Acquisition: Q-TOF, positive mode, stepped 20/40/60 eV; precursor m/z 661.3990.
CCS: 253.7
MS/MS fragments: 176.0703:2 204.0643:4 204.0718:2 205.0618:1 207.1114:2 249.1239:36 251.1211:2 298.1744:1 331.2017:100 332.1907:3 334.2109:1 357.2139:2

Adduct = [2M+H]+
Formula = C19H26N2O3
Name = N-cyclohexyl-N-ethyl-2-[(2-oxo-1,2,3,4-tetrahydroquinolin-7-yl)oxy]acetamide
Smiles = CCN(C(=O)COc1ccc2c(c1)NC(=O)CC2)C1CCCCC1
